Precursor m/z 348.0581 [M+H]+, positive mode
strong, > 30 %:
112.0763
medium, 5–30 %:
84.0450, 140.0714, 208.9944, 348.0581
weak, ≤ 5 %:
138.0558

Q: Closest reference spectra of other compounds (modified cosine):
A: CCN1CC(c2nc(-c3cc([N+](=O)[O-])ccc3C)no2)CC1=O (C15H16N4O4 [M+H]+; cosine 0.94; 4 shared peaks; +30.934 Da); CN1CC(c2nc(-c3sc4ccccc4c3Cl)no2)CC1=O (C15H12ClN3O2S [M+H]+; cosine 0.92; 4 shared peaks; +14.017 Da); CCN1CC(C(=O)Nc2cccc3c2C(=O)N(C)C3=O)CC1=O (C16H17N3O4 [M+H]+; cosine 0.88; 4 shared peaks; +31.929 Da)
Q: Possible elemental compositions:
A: C10H18FNO7S2 (-0.1 ppm), C16H14ClN3O2S (+3.7 ppm), C9H10F5N5O2S (+9.5 ppm); 109 CHNOPSFCl formulas within 10 ppm
Q: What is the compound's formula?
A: C16H14ClN3O2S
Q: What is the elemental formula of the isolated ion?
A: C16H15ClN3O2S+
Q: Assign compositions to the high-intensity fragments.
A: 208.9944 C9H6ClN2S+; 112.0763 C6H10NO+; 84.0450 C4H6NO+
Q: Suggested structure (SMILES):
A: CCN1CC(c2nc(-c3sc4ccccc4c3Cl)no2)CC1=O
Q: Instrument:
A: Bruker timsTOF Pro 2
Q: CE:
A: 20 eV
